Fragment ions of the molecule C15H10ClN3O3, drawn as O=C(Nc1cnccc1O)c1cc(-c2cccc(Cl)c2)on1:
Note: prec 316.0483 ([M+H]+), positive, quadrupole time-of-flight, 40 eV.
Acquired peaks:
peak_mz: 82.029 92.037 111.000 120.033 137.035 138.996 150.011 162.030 178.006 206.001 215.038 235.075 269.036 270.043 297.031 298.039
rel_int: 7 9 6 23 100 18 17 7 13 14 4 6 4 3 4 41
assignment: - [C5H4N2+] [C6H4Cl+] - [C6H5N2O2+] - [C8H5ClN+] - [C9H5ClNO+] [C10H5ClNO2+] - [C14H9N3O+] [C14H8ClN3O+] [C14H9ClN3O+] [C15H8ClN3O2+] [C15H9ClN3O2+]
CCS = 177.5
